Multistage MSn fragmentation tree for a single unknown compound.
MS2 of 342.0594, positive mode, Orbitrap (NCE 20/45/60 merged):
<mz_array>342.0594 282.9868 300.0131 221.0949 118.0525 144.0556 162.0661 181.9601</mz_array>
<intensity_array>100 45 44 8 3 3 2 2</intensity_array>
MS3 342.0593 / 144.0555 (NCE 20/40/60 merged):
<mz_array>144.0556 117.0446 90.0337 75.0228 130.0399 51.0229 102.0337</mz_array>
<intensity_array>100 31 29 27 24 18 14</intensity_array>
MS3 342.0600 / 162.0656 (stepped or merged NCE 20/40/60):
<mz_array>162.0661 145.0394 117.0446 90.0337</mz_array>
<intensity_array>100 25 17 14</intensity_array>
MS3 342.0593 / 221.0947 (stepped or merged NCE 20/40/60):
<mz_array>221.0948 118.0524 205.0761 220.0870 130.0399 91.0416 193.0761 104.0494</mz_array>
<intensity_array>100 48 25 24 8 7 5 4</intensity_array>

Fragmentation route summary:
C17H17BrN3+, minus C9H11Br gives C8H6N3+
C17H17BrN3+, minus C3H6Br gives C14H11N3+
ADDUCT	[M+H]+
FORMULA	C17H16BrN3
SMILES	CC(C)Nc1nc(-c2ccc(Br)cc2)nc2ccccc12
